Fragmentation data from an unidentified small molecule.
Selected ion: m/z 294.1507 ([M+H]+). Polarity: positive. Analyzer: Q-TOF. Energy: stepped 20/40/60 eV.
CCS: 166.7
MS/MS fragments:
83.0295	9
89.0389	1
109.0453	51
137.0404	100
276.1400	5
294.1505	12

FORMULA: C16H20FNO3
SMILES: Cc1cc(F)cc(C(=O)N2CCCC(CCC(=O)O)C2)c1
